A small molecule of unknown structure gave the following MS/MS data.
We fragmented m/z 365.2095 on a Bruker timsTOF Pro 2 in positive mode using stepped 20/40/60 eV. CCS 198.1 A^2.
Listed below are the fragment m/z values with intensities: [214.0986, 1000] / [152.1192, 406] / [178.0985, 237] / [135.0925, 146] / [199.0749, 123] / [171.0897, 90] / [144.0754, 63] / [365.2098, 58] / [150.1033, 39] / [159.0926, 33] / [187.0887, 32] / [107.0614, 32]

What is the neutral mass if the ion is [M+H]+? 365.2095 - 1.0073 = 364.2022 Da.
Mass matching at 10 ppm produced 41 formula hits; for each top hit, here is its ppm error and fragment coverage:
C17H25FN6O2 -0.2 ppm, 93%
C18H29N4O2P -1.6 ppm, 93%
C12H26ClFN10 +2.1 ppm, 94%
C20H24N6O +2.9 ppm, 92%
C17H28N6OS -6.3 ppm, 92%
Tied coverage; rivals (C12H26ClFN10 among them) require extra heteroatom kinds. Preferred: C20H24N6O, +2.9 ppm, RDBE 12.
Fragment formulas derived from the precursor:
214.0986 C12H12N3O+, loss of C8H13N3
178.0985 C9H12N3O+, loss of C11H13N3
159.0926 C10H11N2+, loss of C10H14N4O
152.1192 C8H14N3+, loss of C12H11N3O
150.1033 C8H12N3+, loss of C12H13N3O
135.0925 C8H11N2+, loss of C12H14N4O
107.0614 C6H7N2+, loss of C14H18N4O
Possible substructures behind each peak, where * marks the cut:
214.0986 *C(=O)Nc1cnn(-c2ccc(C)cc2C)c1
178.0985 *C(=O)N1CCC(c2ncc[nH]2)CC1
152.1192 *N1CCC(c2ncc[nH]2)CC1
150.1033 *N1CCC(c2ncc[nH]2)CC1
The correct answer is N-[1-(2,4-dimethylphenyl)-1H-pyrazol-4-yl]-4-(1H-imidazol-2-yl)piperidine-1-carboxamide, C20H24N6O, SMILES Cc1ccc(-n2cc(NC(=O)N3CCC(c4ncc[nH]4)CC3)cn2)c(C)c1.
